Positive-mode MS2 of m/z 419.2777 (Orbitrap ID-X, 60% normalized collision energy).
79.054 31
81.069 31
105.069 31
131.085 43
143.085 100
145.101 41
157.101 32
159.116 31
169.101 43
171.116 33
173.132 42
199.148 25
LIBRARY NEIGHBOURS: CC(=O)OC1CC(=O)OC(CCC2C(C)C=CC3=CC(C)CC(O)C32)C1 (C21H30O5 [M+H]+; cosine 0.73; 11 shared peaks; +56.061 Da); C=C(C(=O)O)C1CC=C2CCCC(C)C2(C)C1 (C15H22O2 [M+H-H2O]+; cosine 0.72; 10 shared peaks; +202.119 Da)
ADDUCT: [M+H-H2O]+
FORMULA: C25H40O6
CLASS: Hydroxy acids and derivatives / Medium-chain hydroxy acids and derivatives
SMILES: CCC(C)(C)C(=O)OC1CC(C)C=C2C=CC(C)C(CCC(O)CC(O)CC(=O)O)C21
NAME: Simvastatin acid
